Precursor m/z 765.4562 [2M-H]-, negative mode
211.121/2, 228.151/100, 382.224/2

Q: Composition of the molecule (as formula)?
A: C21H29N5O2
Q: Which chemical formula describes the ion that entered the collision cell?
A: C42H57N10O4-
Q: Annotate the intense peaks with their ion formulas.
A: 228.151 C14H18N3-
Q: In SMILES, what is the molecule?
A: CC(=O)N1CC(CNC(=O)NC(c2nc3ccccc3[nH]2)C2CCCCC2)C1
Q: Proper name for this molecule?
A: 3-[(1-acetylazetidin-3-yl)methyl]-1-[(1H-1,3-benzodiazol-2-yl)(cyclohexyl)methyl]urea
Q: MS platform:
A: Bruker timsTOF Pro 2
Q: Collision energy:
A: 60 eV
Q: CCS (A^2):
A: 276.1
